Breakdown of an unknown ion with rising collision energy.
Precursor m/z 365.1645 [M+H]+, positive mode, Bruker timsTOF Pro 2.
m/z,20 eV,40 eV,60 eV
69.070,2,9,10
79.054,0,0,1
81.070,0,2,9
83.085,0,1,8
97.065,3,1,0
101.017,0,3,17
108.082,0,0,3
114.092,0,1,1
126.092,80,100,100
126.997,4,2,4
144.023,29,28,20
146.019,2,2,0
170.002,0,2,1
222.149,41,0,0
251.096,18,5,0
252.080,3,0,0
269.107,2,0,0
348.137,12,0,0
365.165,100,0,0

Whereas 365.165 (C17H25N4O3S+) is the most intense fragment under gentle conditions, 126.092 (C7H12NO+) prevails under harsh ones.
1. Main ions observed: 348.137 C17H22N3O3S+, 251.096 C11H15N4OS+, 222.149 C13H20NO2+, 144.023 C4H6N3OS+, 126.092 C7H12NO+, 101.017 C3H5N2S+
2. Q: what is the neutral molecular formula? C17H24N4O3S
3. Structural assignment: C1CCCC1C(=O)NC1CCC(C(=O)Nc2ncc(C(N)=O)s2)CC1
